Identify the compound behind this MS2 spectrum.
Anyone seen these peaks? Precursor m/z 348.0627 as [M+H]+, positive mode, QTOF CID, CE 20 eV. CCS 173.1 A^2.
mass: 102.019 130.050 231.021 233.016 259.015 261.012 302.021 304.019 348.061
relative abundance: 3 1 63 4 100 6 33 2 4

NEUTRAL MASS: 347.0551
PRECURSOR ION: C13H13F3N3O3S+
NEUTRAL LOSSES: C2H6O (ethanol) to 302.021
FORMULA: C13H12F3N3O3S
RDBE: 8
SMILES: CCOC(=O)NC(=O)CSc1nc(C)cc(C(F)(F)F)c1C#N
